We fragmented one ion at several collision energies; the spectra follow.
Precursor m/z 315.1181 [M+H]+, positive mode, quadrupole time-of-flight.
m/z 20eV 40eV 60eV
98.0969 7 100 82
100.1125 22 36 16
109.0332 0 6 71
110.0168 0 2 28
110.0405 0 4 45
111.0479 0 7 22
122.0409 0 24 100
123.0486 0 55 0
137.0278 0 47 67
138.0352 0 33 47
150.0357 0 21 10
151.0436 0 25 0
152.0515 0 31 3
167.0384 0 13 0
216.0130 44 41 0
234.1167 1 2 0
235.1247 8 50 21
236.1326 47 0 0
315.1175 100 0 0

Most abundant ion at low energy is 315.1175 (C14H20FN2O3S+); at high energy it is 122.0409 (C7H5FN+).
- Write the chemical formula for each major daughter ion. 236.1326 C13H17FN2O+, 235.1247 C13H16FN2O+, 216.0130 C8H7FNO3S+, 152.0515 C8H7FNO+, 150.0357 C8H5FNO+, 138.0352 C7H5FNO+, 122.0409 C7H5FN+, 110.0405 C6H5FN+
- Provide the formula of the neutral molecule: C14H19FN2O3S
- Compound: N-[4-fluoro-2-(3-methylpiperidine-1-carbonyl)phenyl]methanesulfonamide
- Propose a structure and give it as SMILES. C(=O)(c1cc(F)ccc1NS(C)(=O)=O)N1CCCC(C)C1
